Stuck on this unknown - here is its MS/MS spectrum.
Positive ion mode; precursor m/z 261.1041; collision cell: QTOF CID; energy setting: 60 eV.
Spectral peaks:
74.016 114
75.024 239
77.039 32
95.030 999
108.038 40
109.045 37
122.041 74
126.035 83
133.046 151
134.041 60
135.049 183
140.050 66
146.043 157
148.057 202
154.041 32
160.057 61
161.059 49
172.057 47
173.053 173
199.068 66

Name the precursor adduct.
[M+H]+
Neutral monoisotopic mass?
260.0961
Can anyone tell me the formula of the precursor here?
C14H14FN2O2+
Assign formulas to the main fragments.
199.068 C12H8FN2+, 173.053 C10H6FN2+, 172.057 C11H7FN+, 109.045 C7H6F+, 95.030 C6H4F+
Note: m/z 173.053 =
C10H6FN2+
From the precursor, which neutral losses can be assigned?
C4H8O2 (C4H8O2) to 173.053
Diagnostic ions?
109.045 = fluorobenzyl; 77.039 = phenyl
What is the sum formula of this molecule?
C14H13FN2O2
How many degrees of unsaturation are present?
9
Detected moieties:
carboxylic acid; benzene ring; pyrazole; aryl fluoride
State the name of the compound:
1-(3-fluorophenyl)-4,5,6,7-tetrahydro-1H-indazole-3-carboxylic acid
Canonical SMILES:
O=C(O)c1nn(-c2cccc(F)c2)c2c1CCCC2
